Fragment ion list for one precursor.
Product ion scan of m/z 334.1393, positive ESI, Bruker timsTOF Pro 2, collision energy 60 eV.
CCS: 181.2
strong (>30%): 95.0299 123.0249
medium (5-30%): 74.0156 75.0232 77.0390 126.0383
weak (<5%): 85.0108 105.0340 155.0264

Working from [M+H]+: M = 334.1393 - 1.0073 = 333.1320 Da.
Formula: C17H20FN3OS, +2.7 ppm, RDBE 9 (one of 54 candidates at 10 ppm).
Working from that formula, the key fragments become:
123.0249 C7H4FO+, loss of C10H17N3S
95.0299 C6H4F+, loss of C11H17N3OS
77.0390 C6H5+, loss of C11H16FN3OS; phenyl
75.0232 C6H3+, loss of C11H18FN3OS
Pieces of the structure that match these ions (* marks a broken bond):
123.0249 *C(=O)c1ccc(F)cc1
95.0299 *c1ccc(F)cc1
77.0390 *c1ccc(*)cc1
75.0232 *c1ccc(*)cc1
The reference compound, c1(C)nc(CCN2CCN(C(=O)c3ccc(F)cc3)CC2)cs1, has the formula C17H20FN3OS.
